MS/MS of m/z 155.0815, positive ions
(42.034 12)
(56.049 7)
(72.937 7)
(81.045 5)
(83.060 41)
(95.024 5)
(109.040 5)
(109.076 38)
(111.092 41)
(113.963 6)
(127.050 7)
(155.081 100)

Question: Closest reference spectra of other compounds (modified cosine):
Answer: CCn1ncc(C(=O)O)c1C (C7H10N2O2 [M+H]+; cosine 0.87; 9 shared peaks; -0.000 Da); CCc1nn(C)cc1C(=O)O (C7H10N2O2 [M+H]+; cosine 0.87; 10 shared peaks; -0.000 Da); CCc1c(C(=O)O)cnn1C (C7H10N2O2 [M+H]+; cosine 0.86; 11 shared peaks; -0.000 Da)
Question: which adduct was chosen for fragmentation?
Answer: [M+H]+
Question: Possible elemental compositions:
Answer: C7H10N2O2 (0.0 ppm)
Question: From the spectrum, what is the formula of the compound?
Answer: C7H10N2O2
Question: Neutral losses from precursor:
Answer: C2H4 (ethylene) to 127.050, CO2 (carbon dioxide) to 111.092, CH2O2 (formic acid (or H2O + CO)) to 109.076
Question: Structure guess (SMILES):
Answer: CC(C)n1ccnc1C(=O)O
Question: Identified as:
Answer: 1-isopropyl-1H-imidazole-2-carboxylic acid
Question: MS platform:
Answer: Orbitrap ID-X, MSn scans merged into one pseudo-MS2
Question: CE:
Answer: stepped or merged NCE 20/30/40/60
